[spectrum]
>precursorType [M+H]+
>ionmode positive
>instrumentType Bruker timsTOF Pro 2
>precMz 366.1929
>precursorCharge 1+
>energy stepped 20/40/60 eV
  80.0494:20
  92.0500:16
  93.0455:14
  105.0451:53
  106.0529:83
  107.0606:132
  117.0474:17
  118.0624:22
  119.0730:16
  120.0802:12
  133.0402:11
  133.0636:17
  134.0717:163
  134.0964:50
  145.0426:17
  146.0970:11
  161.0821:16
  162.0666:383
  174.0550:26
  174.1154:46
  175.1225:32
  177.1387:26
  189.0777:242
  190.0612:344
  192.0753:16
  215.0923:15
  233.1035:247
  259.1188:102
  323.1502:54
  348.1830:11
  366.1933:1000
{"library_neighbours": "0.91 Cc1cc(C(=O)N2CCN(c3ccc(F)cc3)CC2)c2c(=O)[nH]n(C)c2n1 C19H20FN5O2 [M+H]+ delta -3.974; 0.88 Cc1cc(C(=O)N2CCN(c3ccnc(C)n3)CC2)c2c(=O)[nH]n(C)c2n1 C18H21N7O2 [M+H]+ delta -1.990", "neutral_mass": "365.1852", "candidate_formulas": "C20H23N5O2 (+1.2 ppm), C11H26F3N5O5 (-8.2 ppm), C20H28FNO2S (+8.6 ppm); 42 CHNOPSFCl formulas within 10 ppm", "formula": "C20H23N5O2", "fragments": "233.1035 C11H13N4O2+; 190.0612 C9H8N3O2+; 162.0666 C8H8N3O+", "smiles": "Cc1cccc(N2CCN(C(=O)c3cc(C)nc4c3c(=O)[nH]n4C)CC2)c1"}
